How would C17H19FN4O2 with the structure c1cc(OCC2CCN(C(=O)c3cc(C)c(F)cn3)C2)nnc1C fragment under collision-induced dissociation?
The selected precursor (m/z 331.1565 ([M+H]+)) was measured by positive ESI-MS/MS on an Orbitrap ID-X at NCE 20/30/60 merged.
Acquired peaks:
strong (>30%): 128.0503 156.0453 221.1085 [C12H14FN2O+] 331.1561 [C17H20FN4O2+]
medium (5-30%): 111.0550 [C5H7N2O+] 167.0615 [C8H8FN2O+] 176.1183 [C10H14N3+] 177.1022 [C10H13N2O+]
